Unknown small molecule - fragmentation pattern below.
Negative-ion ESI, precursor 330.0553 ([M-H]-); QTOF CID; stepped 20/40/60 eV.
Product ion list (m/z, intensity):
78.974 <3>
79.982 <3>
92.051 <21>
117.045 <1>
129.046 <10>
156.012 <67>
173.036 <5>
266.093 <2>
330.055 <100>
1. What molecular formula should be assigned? C15H13N3O4S
2. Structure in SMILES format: O=C(O)c1ccc2[nH]c(CNS(=O)(=O)c3ccccc3)nc2c1
